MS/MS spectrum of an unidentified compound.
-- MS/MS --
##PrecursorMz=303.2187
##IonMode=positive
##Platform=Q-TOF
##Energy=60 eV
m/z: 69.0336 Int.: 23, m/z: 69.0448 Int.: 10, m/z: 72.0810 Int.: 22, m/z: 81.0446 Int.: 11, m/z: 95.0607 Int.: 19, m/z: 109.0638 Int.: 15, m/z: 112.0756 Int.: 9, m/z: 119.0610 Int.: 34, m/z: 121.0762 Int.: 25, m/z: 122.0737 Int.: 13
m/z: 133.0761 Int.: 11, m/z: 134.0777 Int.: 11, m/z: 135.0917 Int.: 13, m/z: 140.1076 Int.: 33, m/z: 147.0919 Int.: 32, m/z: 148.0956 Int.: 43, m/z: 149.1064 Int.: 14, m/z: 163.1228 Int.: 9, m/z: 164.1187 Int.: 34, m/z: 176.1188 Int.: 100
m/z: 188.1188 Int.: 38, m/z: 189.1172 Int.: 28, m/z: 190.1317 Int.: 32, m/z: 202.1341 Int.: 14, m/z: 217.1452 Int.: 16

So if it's [M+H]+, the molecule itself is 303.2187 - 1.0073 = 302.2114 Da.
Even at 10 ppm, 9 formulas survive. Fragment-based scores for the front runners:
C17H26N4O +2.5 ppm, 81%
C15H31N2O2P -2.9 ppm, 63%
C16H31ClN2O -3.5 ppm, 56%
Assigned: C17H26N4O; ppm error +2.5; rings + double bonds 7.
Product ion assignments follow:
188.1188 C11H14N3+, loss of C6H13NO
176.1188 C10H14N3+, loss of C7H13NO
164.1187 C9H14N3+, loss of C8H13NO
147.0919 C9H11N2+, loss of C8H16N2O
140.1076 C8H14NO+, loss of C9H13N3
121.0762 C7H9N2+, loss of C10H18N2O
119.0610 C7H7N2+, loss of C10H20N2O
Substructure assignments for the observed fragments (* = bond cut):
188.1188 *CCN(*)c1ccnc(C2CCCC2)n1
176.1188 *CN(*)c1ccnc(C2CCCC2)n1
164.1187 *N(*)c1ccnc(C2CCCC2)n1
147.0919 *c1ccnc(C2CCCC2)n1
Identity: 4-(2-cyclopentylpyrimidin-4-yl)-1,3-diethylpiperazin-2-one, C17H26N4O, structure CCC1C(=O)N(CC)CCN1c1ccnc(C2CCCC2)n1.
